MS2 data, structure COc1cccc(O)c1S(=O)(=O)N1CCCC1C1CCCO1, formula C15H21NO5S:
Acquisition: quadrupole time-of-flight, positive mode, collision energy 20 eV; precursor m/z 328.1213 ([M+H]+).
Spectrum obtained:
79.0550 46
95.0858 46
96.0815 88
107.0860 68
124.1125 229
140.1076 336
142.1232 999
150.0224 97
158.1182 64
162.0227 39
187.0065 99
204.0696 944
216.0331 146
256.0646 106
298.1114 103
328.1219 641
